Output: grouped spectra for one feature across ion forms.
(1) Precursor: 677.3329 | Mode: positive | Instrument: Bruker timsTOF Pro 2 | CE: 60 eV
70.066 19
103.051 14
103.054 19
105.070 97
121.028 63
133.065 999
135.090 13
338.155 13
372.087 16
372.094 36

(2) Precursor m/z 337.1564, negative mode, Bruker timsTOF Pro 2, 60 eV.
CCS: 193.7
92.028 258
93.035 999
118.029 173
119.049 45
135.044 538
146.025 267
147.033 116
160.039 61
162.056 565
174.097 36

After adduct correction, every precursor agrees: 338.1628 from 677.3329 as [2M+H]+; 338.1637 from 337.1564 as [M-H]-.
1. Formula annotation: C20H22N2O3
2. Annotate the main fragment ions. from the [M-H]- precursor, 162.056 C9H8NO2-, 146.025 C8H4NO2-, 135.044 C8H7O2-, 93.035 C6H5O-, 92.028 C6H4O-
3. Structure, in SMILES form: c1ccc(O)cc1C(=O)N1CCN(C(=O)c2cccc(C)c2C)CC1
